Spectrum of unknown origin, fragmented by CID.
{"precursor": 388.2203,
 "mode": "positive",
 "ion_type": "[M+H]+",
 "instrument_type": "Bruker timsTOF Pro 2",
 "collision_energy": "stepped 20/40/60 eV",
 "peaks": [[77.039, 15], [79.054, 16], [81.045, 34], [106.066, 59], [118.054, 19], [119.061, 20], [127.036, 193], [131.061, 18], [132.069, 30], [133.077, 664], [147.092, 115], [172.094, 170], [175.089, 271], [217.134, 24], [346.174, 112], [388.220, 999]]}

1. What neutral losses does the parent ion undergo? C3H6 (propene) to 346.174
2. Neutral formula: C22H27F2N3O
3. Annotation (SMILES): CCN(Cc1c(F)cccc1F)C(=O)C1C2CCC1(c1ccnn1C(C)C)C2
